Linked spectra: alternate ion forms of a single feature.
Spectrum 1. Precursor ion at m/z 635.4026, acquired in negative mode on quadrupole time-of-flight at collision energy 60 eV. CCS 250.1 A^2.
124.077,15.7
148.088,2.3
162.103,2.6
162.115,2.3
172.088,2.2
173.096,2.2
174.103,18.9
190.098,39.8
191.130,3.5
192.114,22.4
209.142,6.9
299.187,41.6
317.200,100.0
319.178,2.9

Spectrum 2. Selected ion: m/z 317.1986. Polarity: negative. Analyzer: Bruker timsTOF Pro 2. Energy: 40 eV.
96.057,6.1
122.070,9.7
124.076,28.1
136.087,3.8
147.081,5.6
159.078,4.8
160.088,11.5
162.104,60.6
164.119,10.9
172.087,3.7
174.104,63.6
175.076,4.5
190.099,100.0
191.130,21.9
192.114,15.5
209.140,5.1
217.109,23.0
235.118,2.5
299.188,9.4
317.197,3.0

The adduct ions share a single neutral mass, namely 318.2049 from 635.4026 as [2M-H]-, 318.2059 from 317.1986 as [M-H]-.
formula: C17H26N4O2
fragments: from the [M-H]- precursor, 217.109 C11H13N4O-; 190.099 C10H12N3O-; 174.104 C10H12N3-; 162.104 C9H12N3-; 124.076 C7H10NO-
smiles: CCc1nnc(C2CC(O)C(CNC(=O)C(C)=C3CCC3)C2)[nH]1
